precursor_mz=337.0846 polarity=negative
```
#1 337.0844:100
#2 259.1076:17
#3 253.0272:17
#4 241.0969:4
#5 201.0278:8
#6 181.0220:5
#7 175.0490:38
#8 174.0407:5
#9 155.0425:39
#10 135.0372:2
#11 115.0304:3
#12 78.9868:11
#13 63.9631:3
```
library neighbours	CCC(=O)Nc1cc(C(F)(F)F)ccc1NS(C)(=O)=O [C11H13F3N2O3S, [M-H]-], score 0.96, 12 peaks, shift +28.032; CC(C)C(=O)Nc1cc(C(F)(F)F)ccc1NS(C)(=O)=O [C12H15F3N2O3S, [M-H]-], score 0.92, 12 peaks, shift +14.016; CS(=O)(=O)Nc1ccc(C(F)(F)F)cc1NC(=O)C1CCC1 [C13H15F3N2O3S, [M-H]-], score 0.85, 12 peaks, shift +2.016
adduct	[M-H]-
formula	C13H17F3N2O3S
precursor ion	C13H16F3N2O3S-
fragments	259.1076 C12H14F3N2O-; 253.0272 C8H8F3N2O2S-; 241.0969 C12H12F3N2-; 201.0278 C8H4F3N2O-; 181.0220 C8H3F2N2O-; 175.0490 C7H6F3N2-; 155.0425 C7H5F2N2-; 78.9868 CH3O2S-
rdbe	5
smiles	CC(C)CC(=O)Nc1cc(C(F)(F)F)ccc1NS(C)(=O)=O
instrument	Bruker timsTOF Pro 2
collision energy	stepped 20/40/60 eV
ccs	175.7
